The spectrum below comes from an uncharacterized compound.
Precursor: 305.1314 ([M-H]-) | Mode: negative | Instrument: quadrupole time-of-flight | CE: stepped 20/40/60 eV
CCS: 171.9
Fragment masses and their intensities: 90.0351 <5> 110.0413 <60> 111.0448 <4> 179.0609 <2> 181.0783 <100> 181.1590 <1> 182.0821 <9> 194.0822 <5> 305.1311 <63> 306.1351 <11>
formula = C16H19FN2O3
smiles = CN(CC(=O)Nc1cccc(F)c1)C(=O)C1CC2CCC1O2
